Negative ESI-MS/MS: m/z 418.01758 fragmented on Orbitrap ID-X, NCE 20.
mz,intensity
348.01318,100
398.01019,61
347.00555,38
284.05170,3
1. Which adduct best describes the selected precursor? [M-H]-
2. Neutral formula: C17H10F5NO4S
3. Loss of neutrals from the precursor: FH (hydrogen fluoride) to 398.01019
4. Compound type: Organooxygen compounds / Ethers
5. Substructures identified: sulfone, alcohol, nitrile, benzene ring, aryl fluoride
6. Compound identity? (Rac)-PT2399
7. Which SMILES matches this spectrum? N#Cc1cc(F)cc(Oc2ccc(S(=O)(=O)C(F)F)c3c2CC(F)(F)C3O)c1
